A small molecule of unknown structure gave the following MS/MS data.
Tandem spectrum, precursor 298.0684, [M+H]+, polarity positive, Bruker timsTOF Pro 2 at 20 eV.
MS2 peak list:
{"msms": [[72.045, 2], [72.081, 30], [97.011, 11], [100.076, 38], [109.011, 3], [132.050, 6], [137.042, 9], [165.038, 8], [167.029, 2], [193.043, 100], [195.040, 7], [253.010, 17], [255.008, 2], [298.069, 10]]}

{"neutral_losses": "C2H7N (dimethylamine or ethylamine) to 253.010", "formula": "C12H15N3O2S2", "smiles": "CC(Sc1nnc(Cc2cccs2)o1)C(=O)N(C)C"}
